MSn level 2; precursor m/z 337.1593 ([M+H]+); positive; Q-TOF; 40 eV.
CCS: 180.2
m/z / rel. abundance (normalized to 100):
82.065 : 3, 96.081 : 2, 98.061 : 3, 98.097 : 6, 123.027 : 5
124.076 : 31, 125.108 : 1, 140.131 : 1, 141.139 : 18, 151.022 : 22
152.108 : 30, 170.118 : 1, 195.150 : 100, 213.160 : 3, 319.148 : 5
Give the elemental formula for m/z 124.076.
C7H10NO+
Neutral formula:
C17H24N2O3S
Calculate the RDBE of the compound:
7
Anyone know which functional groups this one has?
amide; alcohol; tertiary amine; thioether; benzene ring; piperazine
Structure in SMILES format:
CC(C)(O)CN1CCN(C(=O)C2CSc3ccccc3O2)CC1
